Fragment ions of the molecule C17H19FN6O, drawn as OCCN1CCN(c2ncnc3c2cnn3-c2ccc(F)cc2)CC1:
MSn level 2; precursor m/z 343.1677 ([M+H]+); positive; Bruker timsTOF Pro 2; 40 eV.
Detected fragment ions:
[114.091] 3 <C6H12NO+>, [212.063] 5, [213.060] 2, [215.075] 4 <C11H8FN4+>, [229.089] 23, [239.073] 2 <C13H8FN4+>, [256.100] 100 <C13H11FN5+>, [282.115] 28 <C15H13FN5+>
Collision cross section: 186.2
